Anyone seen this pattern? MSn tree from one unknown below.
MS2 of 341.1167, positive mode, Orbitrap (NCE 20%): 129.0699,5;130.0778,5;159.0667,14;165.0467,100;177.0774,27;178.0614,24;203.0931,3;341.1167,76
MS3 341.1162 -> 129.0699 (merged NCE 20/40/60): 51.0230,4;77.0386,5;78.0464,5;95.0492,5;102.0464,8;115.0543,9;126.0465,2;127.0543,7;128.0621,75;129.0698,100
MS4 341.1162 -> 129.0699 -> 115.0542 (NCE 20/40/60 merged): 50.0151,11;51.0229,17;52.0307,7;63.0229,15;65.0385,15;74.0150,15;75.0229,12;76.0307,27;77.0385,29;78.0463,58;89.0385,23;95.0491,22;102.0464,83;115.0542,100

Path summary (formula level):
C18H18ClN4O+ -(C8H9ClN4O)-> C10H9+ -(CH2)-> C9H7+
Fragmented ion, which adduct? [M+H]+
Candidate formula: C18H17ClN4O
Output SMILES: Cc1nc2nccc(C(=O)NC3CC(c4ccc(Cl)cc4)C3)c2[nH]1
